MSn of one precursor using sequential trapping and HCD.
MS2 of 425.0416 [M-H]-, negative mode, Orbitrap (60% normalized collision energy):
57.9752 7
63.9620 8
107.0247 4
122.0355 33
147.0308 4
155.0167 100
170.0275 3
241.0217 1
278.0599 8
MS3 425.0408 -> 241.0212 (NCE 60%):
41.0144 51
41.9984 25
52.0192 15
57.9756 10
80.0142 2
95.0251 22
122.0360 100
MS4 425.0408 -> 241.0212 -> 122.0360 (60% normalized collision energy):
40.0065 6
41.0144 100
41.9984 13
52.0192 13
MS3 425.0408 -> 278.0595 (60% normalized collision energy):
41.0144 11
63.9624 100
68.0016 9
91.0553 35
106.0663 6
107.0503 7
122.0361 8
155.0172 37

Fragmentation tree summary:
C16H17N4O4S3- -(C8H8O3S)-> C8H9N4OS2-
formula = C16H18N4O4S3
smiles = CCSc1nnc(NC(=O)C2CCC(=O)N2S(=O)(=O)c2ccc(C)cc2)s1
name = N-[5-(ETHYLSULFANYL)-1,3,4-THIADIAZOL-2-YL]-1-(4-METHYLBENZENESULFONYL)-5-OXOPYRROLIDINE-2-CARBOXAMIDE
